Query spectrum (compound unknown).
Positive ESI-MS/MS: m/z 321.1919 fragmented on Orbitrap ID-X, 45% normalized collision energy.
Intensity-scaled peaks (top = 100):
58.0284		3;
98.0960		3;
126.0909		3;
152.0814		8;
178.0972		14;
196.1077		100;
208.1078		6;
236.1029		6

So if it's [M+H]+, the molecule itself is 321.1919 - 1.0073 = 320.1846 Da.
Tolerance 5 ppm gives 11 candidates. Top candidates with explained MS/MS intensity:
C16H24N4O3 -0.7 ppm, 100%
C10H25N8O2P +2.5 ppm, 86%
C9H21FN10O2 +4.1 ppm, 86%
C16H24N4O3 explains the most fragment signal, so it is taken as the formula (-0.7 ppm, 7 rings plus double bonds).
Interpreting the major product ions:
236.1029 C11H14N3O3+, loss of C5H11N
208.1078 C10H14N3O2+, loss of C6H11NO
196.1077 C9H14N3O2+, loss of C7H11NO
178.0972 C9H12N3O+, loss of C7H13NO2
152.0814 C7H10N3O+, loss of C9H15NO2
126.0909 C7H12NO+, loss of C9H13N3O2
Substructures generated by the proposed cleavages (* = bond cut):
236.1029 *C(=O)Cn1c(N2CCOCC2)nc(C)cc1=O
208.1078 *Cn1c(N2CCOCC2)nc(C)cc1=O
196.1077 *n1c(N2CCOCC2)nc(C)cc1=O
126.0909 *CC(=O)NC1CCCC1
The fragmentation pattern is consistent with Cc1cc(=O)n(CC(=O)NC2CCCC2)c(N2CCOCC2)n1, formula C16H24N4O3.
